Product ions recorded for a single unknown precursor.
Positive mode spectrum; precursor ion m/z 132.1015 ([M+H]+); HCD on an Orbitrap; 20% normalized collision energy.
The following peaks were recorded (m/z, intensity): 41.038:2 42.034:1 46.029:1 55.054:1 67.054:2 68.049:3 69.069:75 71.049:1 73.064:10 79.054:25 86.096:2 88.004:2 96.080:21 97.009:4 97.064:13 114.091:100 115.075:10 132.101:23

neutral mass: 131.0946
precursor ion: C6H14NO2+
fragments: 114.091 C6H12NO+, 79.054 C6H7+, 69.069 C5H9+
neutral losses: H2O (water) to 114.091
formula: C6H13NO2
rdbe: 1
class: Fatty acids and conjugates
groups: carboxylic acid, primary amine
name: 6-aminohexanoic acid
smiles: NCCCCCC(=O)O
main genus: Arabidopsis
